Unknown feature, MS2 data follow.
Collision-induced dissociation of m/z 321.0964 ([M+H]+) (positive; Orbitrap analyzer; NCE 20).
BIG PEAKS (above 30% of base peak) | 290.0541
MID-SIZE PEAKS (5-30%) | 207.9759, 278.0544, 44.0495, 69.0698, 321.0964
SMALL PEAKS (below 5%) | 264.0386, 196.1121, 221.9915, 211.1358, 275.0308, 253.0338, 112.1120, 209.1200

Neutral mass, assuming [M+H]+: 321.0964 - 1.0073 = 320.0891 Da.
Allowing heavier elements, C16H21BrN2 fits at +1.0 ppm (RDBE 7).
Identify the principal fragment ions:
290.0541 C15H17BrN+, loss of methylamine (CH5N)
278.0544 C14H17BrN+, loss of C2H5N
264.0386 C13H15BrN+, loss of C3H7N
207.9759 C9H7BrN+, loss of C7H15N
69.0698 C5H9+, loss of C11H13BrN2
44.0495 C2H6N+, loss of C14H16BrN
Which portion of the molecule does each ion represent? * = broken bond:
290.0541 *CCc1c(C(C)(C)C=C)[nH]c2cc(Br)ccc12
278.0544 *Cc1c(C(C)(C)C=C)[nH]c2cc(Br)ccc12
264.0386 *c1c(C(C)(C)C=C)[nH]c2cc(Br)ccc12
207.9759 *Cc1c(*)[nH]c2cc(Br)ccc12
NPClassifier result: Alkaloids > Tryptophan alkaloids
Which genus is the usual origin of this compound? Flustra
The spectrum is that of desformylflustrabromine, C16H21BrN2, SMILES C=CC(C)(C)c1[nH]c2cc(Br)ccc2c1CCNC.
